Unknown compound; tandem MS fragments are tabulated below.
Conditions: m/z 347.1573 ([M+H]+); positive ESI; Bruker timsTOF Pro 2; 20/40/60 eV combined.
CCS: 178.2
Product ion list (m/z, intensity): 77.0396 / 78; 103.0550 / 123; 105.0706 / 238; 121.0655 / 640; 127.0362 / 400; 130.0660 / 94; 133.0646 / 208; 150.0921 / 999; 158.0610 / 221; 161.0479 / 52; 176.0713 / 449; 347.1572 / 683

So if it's [M+H]+, the molecule itself is 347.1573 - 1.0073 = 346.1500 Da.
Elemental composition C19H20F2N2O2 (+2.1 ppm, RDBE 10), picked from 67 formulas within 10 ppm.
Key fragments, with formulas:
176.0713 C10H10NO2+, loss of C9H11F2N
161.0479 C9H7NO2+, loss of C10H14F2N
133.0646 C9H9O+, loss of C10H12F2N2O
127.0362 C7H5F2+, loss of C12H16N2O2
Annotated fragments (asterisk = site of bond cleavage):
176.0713 *C(=O)N1CCc2ccc(O)cc2C1
133.0646 *CCc1ccc(O)cc1C*
127.0362 *Cc1c(F)cccc1F
Conclusion: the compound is CC(Cc1c(F)cccc1F)NC(=O)N1CCc2ccc(O)cc2C1, formula C19H20F2N2O2.
